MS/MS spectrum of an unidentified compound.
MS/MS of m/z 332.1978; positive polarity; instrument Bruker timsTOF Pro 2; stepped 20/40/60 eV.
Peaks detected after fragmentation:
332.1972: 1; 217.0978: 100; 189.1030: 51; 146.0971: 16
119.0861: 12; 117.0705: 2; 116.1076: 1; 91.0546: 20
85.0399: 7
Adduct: [M+H]+
Precursor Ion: C18H26N3O3+
Fragments: 217.0978 C12H13N2O2+, 189.1030 C11H13N2O+, 146.0971 C10H12N+, 119.0861 C9H11+, 91.0546 C7H7+, 85.0399 C3H5N2O+
Formula: C18H25N3O3
Rdbe: 8
Smiles: CC1CC(O)CN(C(=O)CN2CCC(c3ccccc3)NC2=O)C1
